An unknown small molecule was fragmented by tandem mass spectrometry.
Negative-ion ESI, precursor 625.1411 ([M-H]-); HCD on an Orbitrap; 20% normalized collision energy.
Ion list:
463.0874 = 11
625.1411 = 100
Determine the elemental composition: C27H30O17. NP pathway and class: Shikimates and Phenylpropanoids > Flavonoids > Flavonols. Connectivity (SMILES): C1(O)C(CO)OC(Oc2c(O)cc(O)c3c(=O)c(OC4OC(CO)C(O)C(O)C4O)c(-c4ccc(O)cc4)oc23)C(O)C1O. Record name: Linocinamarin. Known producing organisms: Rhodiola rosea.
